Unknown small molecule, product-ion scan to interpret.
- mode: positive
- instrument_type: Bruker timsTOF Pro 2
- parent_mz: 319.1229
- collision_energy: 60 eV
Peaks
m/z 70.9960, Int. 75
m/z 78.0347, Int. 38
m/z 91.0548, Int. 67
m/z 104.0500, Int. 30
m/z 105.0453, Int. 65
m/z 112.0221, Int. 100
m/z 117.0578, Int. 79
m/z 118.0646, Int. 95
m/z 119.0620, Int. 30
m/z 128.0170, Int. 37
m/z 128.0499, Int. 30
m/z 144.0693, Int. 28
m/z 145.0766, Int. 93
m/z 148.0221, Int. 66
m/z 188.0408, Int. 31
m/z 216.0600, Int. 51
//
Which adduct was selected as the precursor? [M+H]+. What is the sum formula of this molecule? C15H18N4O2S. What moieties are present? amide; aniline nitrogen; pyridine; pyrrolidine; thiazole. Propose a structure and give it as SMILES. Cc1nc(COC2CCN(c3ccnc(C(N)=O)c3)C2)cs1. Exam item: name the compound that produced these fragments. 4-{3-[(2-methyl-1,3-thiazol-4-yl)methoxy]pyrrolidin-1-yl}pyridine-2-carboxamide.
